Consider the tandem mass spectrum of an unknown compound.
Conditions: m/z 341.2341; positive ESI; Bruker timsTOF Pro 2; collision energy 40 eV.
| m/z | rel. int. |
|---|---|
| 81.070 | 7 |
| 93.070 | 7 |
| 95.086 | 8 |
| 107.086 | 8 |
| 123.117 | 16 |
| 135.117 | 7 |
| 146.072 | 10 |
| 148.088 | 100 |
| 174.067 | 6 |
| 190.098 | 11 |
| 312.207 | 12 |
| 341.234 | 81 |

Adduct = [M+H]+
Formula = C20H28N4O
Smiles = Cn1ncc2ccc(NC(=O)CC3CCC4(CCNCC4)CC3)cc21
